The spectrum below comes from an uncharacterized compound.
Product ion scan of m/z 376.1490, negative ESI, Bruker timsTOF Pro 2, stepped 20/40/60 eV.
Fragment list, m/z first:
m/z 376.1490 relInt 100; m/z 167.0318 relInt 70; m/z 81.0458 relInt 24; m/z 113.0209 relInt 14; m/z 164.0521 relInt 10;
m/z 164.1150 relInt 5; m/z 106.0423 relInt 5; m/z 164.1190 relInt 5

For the [M-H]- case the neutral comes to 376.1490 + 1.0073 = 377.1563 Da.
Taking C19H21F2N3O3 from the 92 candidates at 10 ppm (+3.1 ppm error, RDBE 10).
Fragment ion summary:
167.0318 C9H5F2O-, loss of C10H15N3O2
164.1190 C9H14N3-, loss of C10H6F2O3
164.0521 C9H7FNO-, loss of C10H13FN2O2
113.0209 C6H3F2-, loss of C13H17N3O3
81.0458 C4H5N2-, loss of C15H15F2NO3
Answer: 1-{1-[3-(2,3-difluorophenyl)propanoyl]piperidin-4-yl}-5-methyl-1H-pyrazole-4-carboxylic acid; C19H21F2N3O3; Cc1c(C(=O)O)cnn1C1CCN(C(=O)CCc2cccc(F)c2F)CC1
